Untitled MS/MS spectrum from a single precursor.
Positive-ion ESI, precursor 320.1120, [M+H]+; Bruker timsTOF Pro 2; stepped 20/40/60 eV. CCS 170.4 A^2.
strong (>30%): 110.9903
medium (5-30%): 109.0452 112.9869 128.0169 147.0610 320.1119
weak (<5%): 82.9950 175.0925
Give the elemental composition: C17H18FNO2S. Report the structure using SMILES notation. C1CC(CNC(=O)c2cccs2)(c2ccc(F)cc2)CCO1.
